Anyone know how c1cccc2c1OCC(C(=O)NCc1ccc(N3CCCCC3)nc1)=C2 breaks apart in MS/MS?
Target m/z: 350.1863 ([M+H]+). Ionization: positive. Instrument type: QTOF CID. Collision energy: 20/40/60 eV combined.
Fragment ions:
TALL (above 30% of base peak) | 175.124, 350.187
MEDIUM (5-30%) | 107.061, 115.055, 159.045, 162.067, 216.114, 218.129
SHORT (below 5%) | 119.063, 120.076, 131.049, 132.075, 147.097, 148.112, 163.123, 173.108, 188.083, 189.101, 190.134
